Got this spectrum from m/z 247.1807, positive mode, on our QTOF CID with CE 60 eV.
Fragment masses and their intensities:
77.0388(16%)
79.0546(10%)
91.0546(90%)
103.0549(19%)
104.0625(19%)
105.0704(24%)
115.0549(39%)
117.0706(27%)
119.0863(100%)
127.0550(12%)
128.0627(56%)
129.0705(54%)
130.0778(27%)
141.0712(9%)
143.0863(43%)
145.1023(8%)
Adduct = [M+H]+
Formula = C15H22N2O
Groups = amide; primary amine; benzene ring; piperidine
Smiles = Cc1cccc(C2CCCCN2C(=O)CN)c1C
